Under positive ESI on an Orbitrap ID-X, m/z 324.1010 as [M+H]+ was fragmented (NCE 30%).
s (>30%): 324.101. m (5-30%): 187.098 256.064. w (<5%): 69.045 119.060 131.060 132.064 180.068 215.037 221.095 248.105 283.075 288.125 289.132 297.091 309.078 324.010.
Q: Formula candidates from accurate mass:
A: C17H14ClN5 (-0.2 ppm), C9H15ClF5N5 (+0.3 ppm), C11H15F2N3O6 (+2.6 ppm), C9H20F3N3O2S2 (-3.7 ppm); 34 CHNOPSFCl formulas within 5 ppm
Q: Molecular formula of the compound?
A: C17H14ClN5
Q: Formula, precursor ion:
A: C17H15ClN5+
Q: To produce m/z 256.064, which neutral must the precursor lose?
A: C3H4N2
Q: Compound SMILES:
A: Cc1cc(-n2ccnc2)n2nc(C)c(-c3ccc(Cl)cc3)c2n1
